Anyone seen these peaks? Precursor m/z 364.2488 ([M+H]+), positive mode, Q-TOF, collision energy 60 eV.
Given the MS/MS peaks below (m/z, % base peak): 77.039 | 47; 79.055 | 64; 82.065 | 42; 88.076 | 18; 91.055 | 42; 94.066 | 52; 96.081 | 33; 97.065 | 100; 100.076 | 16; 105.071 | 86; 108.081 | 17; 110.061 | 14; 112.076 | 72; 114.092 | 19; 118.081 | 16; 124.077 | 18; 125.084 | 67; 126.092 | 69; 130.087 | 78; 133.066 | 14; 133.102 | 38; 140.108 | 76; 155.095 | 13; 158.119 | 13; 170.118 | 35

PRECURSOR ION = C21H34NO4+
FRAGMENTS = 140.108 C8H14NO+, 130.087 C6H12NO2+, 112.076 C6H10NO+, 105.071 C8H9+, 97.065 C6H9O+
DIAGNOSTIC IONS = 77.039 = phenyl
FORMULA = C21H33NO4
SMILES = CC(C)(C)c1ccc(OCC(O)CN2CCOC3(CCOCC3)C2)cc1
NAME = 1-(4-tert-butylphenoxy)-3-{1,9-dioxa-4-azaspiro[5.5]undecan-4-yl}propan-2-ol
